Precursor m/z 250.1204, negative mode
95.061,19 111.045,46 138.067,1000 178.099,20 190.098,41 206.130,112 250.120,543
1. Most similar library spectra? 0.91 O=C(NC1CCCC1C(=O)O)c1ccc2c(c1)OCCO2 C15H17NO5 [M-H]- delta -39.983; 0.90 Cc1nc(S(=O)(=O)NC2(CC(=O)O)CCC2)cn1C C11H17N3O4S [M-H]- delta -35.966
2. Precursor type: [M-H]-
3. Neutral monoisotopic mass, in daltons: 251.1270
4. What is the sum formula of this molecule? C12H17N3O3
5. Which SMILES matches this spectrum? CCc1cc(C(=O)NC2(CC(=O)O)CCC2)n[nH]1
6. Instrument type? Bruker timsTOF Pro 2
7. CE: 20 eV
